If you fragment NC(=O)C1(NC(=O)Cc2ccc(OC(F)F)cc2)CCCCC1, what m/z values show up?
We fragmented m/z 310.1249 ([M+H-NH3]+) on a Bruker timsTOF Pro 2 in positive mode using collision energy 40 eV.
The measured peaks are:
strong (>30%): 98.097 [C6H12N+]
medium (5-30%): 107.050 [C7H7O+] 157.047 [C8H7F2O+]
weak (<5%): 81.072 [C6H9+] 157.042
Collision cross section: 168.2
